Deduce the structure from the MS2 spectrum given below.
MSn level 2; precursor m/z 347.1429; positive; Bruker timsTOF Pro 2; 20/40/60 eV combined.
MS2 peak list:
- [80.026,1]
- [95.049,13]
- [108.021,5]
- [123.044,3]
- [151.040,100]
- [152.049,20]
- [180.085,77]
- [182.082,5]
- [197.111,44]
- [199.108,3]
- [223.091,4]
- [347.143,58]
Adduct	[M+H]+
Formula	C18H22N2O3S
Groups	amide; phenol; methoxy; benzene ring; thiazole
Smiles	COc1ccc(C(=O)NCCCc2nc3c(s2)CCCC3)c(O)c1
Name	2-hydroxy-4-methoxy-N-[3-(4,5,6,7-tetrahydro-1,3-benzothiazol-2-yl)propyl]benzamide
